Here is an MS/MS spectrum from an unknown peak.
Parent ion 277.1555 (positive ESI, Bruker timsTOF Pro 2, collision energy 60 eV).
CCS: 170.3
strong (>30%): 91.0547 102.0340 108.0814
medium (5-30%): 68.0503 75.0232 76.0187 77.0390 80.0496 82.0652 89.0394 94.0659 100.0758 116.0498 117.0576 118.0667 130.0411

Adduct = [M+H]+
Formula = C15H20N2O3
Smiles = COC1CC(CO)N(CCOc2cccc(C#N)c2)C1
